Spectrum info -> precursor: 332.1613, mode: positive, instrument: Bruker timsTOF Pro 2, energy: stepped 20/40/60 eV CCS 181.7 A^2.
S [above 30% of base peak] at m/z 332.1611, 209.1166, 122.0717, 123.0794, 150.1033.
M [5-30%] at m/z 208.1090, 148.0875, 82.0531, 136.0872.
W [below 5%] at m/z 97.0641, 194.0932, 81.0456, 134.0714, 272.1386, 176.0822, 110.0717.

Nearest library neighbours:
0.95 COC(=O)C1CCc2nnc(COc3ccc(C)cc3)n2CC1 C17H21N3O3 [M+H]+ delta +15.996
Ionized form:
[M+H]+
Formula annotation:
C17H21N3O4
Fragment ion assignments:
208.1090 C10H14N3O2+, 150.1033 C8H12N3+, 122.0717 C6H8N3+
Which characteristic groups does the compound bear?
ester, methoxy, benzene ring
What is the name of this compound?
methyl 3-[(4-methoxyphenoxy)methyl]-5H,6H,7H,8H,9H-[1,2,4]triazolo[4,3-a]azepine-7-carboxylate
Structural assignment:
COC(=O)C1CCc2nnc(COc3ccc(OC)cc3)n2CC1
